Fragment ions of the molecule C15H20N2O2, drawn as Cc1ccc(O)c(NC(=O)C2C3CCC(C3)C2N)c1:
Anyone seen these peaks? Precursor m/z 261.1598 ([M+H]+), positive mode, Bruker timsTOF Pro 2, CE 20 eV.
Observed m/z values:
S >30%: 124.076 [C7H10NO+],138.092 [C8H12NO+]
M 5-30%: 72.045 [C3H6NO+],261.160 [C15H21N2O2+]
W <5%: 244.134 [C15H18NO2+],243.150 [C15H19N2O+]
CCS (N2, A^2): 168.6
